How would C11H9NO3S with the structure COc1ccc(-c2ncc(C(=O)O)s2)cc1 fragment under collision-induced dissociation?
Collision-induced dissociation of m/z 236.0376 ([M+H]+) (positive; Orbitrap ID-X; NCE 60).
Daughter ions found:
* 149.029/1.00 C8H7NS+
* 193.019/0.73 C9H7NO2S+
* 104.049/0.34
* 177.024/0.26 C9H7NOS+
* 58.995/0.21
* 151.021/0.18
* 57.987/0.11
* 133.052/0.07
* 192.047/0.05 C10H10NOS+
* 221.014/0.05 C10H7NO3S+
* 101.977/0.05
* 93.033/0.05 C6H5O+
* 148.021/0.04 C8H6NS+
* 134.060/0.03
* 123.013/0.03
* 167.003/0.03
